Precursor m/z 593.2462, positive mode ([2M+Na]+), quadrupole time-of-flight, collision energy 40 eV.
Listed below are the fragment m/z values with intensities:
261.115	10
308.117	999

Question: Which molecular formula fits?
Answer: C16H16FN3O
